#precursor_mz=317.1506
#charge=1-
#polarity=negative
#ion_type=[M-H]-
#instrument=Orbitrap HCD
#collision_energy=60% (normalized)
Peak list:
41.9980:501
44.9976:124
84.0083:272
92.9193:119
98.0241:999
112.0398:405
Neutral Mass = 318.1580
Precursor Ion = C17H21N2O4-
Fragments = 112.0398 C5H6NO2-; 98.0241 C4H4NO2-; 41.9980 CNO-
Diagnostic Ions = 41.9980 = cyanate
Formula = C17H22N2O4
Rdbe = 8
Groups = amide; imide; alcohol; benzene ring
Smiles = C(C)(O)(CCc1ccccc1)CNC(=O)CN1C(=O)CCC1=O
